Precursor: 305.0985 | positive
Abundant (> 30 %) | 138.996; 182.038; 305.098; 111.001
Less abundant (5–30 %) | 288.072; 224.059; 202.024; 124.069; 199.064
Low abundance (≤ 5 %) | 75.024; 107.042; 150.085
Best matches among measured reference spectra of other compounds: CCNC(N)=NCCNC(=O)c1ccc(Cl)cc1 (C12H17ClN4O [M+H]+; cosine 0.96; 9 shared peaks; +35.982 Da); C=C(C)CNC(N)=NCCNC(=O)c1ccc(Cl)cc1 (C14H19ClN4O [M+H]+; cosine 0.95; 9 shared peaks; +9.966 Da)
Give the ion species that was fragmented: [M+H]+
Exact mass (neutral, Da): 304.0902
Possible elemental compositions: C10H20ClF2N2O2P (-2.2 ppm), C12H15ClF2N4O (+3.2 ppm), C12H23ClF2S2 (+4.8 ppm), C9H19ClF2N4OS (-7.9 ppm); 59 CHNOPSFCl formulas within 10 ppm
Empirical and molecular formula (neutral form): C12H15ClF2N4O
Interpreted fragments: 288.072 C12H13ClF2N3O+, 224.059 C10H11ClN3O+, 182.038 C9H9ClNO+, 138.996 C7H4ClO+, 124.069 C3H8F2N3+
What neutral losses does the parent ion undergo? H3N (ammonia) to 288.072
Which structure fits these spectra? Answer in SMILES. NC(=NCCNC(=O)c1ccc(Cl)cc1)NCC(F)F
What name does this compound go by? N-[2-({amino[(2,2-difluoroethyl)amino]methylidene}amino)ethyl]-4-chlorobenzamide
Which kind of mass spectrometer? Bruker timsTOF Pro 2
Which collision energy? stepped 20/40/60 eV
CCS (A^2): 171.6
